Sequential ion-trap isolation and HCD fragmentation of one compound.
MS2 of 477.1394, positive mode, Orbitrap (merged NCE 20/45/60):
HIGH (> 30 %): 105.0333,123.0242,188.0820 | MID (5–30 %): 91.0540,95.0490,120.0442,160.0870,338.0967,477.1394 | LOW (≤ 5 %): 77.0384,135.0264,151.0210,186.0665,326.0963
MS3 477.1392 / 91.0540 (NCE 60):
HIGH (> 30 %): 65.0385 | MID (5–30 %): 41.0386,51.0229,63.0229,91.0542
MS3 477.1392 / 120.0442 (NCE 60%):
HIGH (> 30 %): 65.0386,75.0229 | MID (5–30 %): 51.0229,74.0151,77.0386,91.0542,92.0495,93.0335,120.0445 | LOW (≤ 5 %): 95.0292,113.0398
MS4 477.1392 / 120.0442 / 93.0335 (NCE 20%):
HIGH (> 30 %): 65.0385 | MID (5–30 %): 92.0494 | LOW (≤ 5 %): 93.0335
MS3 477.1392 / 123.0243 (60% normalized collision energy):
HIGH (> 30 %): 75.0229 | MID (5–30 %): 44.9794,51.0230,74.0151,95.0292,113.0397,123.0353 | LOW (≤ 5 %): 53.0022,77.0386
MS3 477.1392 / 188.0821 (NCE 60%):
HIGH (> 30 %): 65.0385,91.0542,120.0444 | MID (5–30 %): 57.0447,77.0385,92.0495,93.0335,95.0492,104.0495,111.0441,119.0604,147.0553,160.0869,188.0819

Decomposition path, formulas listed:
C25H22FN4O3S+, minus C18H15FN4O3S gives C7H7+
C25H22FN4O3S+, minus C18H16FN3O2S gives C7H6NO+, minus CHN gives C6H5O+
C25H22FN4O3S+, minus C18H18N4O2S gives C7H4FO+
C25H22FN4O3S+, minus C15H12FNO2S gives C10H10N3O+
- Ionized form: [M+H]+
- Formula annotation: C25H21FN4O3S
- Structural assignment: COc1ccccc1-n1c(CNC(=O)c2ccccc2F)nnc1SCC(=O)c1ccccc1
